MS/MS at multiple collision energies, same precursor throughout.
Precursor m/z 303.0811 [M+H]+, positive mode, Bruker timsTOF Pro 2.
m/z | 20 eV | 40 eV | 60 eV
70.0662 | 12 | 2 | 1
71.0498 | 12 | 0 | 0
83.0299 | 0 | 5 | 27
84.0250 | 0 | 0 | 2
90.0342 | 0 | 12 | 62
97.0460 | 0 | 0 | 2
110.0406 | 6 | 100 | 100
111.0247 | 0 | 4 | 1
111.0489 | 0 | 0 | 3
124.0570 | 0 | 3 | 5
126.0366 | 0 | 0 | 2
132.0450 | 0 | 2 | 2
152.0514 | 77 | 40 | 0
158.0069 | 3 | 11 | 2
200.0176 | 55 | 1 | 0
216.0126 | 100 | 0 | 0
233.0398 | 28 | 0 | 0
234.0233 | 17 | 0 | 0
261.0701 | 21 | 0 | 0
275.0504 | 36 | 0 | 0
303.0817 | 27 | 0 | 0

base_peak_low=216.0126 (C8H7FNO3S+); base_peak_high=110.0406 (C6H5FN+)
- Peak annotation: 275.0504 C10H12FN2O4S+, 261.0701 C10H14FN2O3S+, 233.0398 C8H10FN2O3S+, 216.0126 C8H7FNO3S+, 200.0176 C8H7FNO2S+, 158.0069 C6H5FNOS+, 152.0514 C8H7FNO+, 110.0406 C6H5FN+
- Empirical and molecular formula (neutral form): C12H15FN2O4S
- SMILES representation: c1c(S(=O)(=O)NC2CCOC2)ccc(F)c1NC(C)=O
